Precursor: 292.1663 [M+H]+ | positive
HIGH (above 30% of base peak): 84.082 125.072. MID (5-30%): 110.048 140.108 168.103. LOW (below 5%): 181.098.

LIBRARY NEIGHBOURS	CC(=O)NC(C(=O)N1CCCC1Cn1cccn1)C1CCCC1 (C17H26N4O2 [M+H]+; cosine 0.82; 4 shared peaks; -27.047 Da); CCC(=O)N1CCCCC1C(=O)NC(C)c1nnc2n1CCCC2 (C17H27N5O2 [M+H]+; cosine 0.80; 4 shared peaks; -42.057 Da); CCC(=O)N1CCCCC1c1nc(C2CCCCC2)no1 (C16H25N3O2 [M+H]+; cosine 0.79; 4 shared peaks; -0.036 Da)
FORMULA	C15H21N3O3
PRECURSOR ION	C15H22N3O3+
DIAGNOSTIC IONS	84.082 = tetrahydropyridinium (piperidine type)
SMILES	CCC(=O)N1CCCCC1C(=O)Nc1cnccc1OC
INSTRUMENT	Bruker timsTOF Pro 2
COLLISION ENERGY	40 eV
CCS	169.3
